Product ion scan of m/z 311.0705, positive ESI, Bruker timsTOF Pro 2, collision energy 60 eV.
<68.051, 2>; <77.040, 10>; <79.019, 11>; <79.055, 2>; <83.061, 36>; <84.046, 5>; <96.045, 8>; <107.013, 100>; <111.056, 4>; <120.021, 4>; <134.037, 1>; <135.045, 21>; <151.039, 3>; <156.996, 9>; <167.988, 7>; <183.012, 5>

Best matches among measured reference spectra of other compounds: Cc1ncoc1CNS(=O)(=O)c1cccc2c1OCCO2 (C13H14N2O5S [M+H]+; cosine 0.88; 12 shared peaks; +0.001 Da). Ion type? [M+H]+. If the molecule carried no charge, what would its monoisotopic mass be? 310.0623. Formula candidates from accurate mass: C21H10O3 (+0.7 ppm), C9H10F4N6S (+2.7 ppm), C13H14N2O5S (+2.8 ppm), C13H21Cl2O2P (-7.7 ppm); 77 CHNOPSFCl formulas within 10 ppm. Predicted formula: C13H14N2O5S. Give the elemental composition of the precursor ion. C13H15N2O5S+. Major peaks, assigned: 135.045 C8H7O2+, 107.013 C6H3O2+, 83.061 C4H7N2+, 79.019 C5H3O+, 77.040 C6H5+. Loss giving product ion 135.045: C5H8N2O3S. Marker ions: 77.040 = phenyl. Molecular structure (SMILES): O=S(=O)(NCc1ocnc1C)c1ccc2c(c1)OCCO2.
